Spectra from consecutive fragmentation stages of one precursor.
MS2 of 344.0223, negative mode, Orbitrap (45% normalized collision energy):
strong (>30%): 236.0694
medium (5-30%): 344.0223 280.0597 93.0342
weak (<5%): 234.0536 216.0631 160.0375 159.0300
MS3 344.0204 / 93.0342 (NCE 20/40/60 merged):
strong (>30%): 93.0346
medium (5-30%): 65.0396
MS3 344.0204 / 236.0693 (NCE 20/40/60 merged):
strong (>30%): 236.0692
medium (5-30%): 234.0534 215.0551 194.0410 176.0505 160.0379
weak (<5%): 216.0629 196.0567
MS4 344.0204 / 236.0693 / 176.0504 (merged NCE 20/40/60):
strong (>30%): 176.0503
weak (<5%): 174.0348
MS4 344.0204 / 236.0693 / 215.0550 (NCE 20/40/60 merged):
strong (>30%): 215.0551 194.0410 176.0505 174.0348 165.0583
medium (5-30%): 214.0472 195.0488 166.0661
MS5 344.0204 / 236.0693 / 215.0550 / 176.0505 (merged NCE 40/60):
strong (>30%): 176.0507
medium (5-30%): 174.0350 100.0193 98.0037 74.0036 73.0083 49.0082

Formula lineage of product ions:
C14H9F3NO4S-, minus C8H4F3NO3S gives C6H5O-
- What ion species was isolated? [M-H]-
- Anyone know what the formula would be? C14H10F3NO4S
- Top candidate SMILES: O=C(O)c1ccc(S(=O)(=O)Nc2cccc(C(F)(F)F)c2)cc1
